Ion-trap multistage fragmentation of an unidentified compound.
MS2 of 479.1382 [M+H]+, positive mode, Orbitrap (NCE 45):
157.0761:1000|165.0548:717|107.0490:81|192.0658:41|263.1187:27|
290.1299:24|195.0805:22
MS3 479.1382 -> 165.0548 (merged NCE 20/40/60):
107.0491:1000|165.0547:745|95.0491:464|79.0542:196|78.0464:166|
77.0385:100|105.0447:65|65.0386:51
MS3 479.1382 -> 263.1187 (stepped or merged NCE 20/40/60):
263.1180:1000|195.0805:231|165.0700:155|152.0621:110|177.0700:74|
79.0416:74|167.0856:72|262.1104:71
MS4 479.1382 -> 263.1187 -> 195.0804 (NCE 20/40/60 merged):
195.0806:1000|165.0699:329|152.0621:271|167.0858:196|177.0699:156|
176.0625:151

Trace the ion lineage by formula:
C24H23N4O5S+ -(C15H14N4O2S)-> C9H9O3+
C24H23N4O5S+ -(C7H8N2O4S)-> C17H15N2O+
formula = C24H22N4O5S
smiles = O=C(O)COc1cccc(CN(Cc2ccc(-n3cccn3)cc2)S(=O)(=O)c2cccnc2)c1
name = Taprenepag
